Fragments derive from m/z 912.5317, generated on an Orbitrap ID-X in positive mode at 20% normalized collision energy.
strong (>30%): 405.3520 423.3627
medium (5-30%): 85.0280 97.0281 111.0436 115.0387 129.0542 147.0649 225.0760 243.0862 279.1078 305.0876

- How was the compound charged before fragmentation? [M+NH4]+
- What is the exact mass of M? 894.4977
- Write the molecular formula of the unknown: C47H74O16
- What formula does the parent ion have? C47H78NO16+
- The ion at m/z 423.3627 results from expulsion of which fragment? C17H31NO15
- Class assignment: Terpene glycosides
- Which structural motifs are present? carboxylic acid; alcohol; glycoside
- Name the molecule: challenge-149
- Predicted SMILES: CC1OC(OC2C(O)C(C(=O)O)OC(OC3CCC4(C)C(CCC5(C)C4C=CC4=C6CC(C)(C)CC(O)C6(C)CCC45C)C3(C)C)C2OC2OCC(O)C(O)C2O)C(O)C(O)C1O
